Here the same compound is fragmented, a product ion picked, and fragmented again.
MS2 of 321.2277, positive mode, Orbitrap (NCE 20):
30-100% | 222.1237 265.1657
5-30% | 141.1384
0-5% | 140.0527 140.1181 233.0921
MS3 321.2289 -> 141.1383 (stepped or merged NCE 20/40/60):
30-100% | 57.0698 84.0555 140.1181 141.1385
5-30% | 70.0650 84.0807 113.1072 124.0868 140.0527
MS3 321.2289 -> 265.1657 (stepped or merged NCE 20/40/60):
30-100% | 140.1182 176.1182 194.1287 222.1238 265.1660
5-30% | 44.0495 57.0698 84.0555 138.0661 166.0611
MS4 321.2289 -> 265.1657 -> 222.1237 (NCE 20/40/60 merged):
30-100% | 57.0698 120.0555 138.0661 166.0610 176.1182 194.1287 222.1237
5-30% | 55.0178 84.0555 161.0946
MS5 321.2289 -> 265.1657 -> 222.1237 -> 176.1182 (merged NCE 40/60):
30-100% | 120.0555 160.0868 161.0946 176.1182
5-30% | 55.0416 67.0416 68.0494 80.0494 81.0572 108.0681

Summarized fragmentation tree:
C17H29N4O2+ -(C4H8)-> C13H21N4O2+ -(C2H5N)-> C11H16N3O2+ -(CH2O2)-> C10H14N3+
1. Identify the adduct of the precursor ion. [M+H]+
2. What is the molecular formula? C17H28N4O2
3. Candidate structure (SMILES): CN1CC(C(=O)Nc2cc(C(C)(C)C)nn2C(C)(C)C)CC1=O
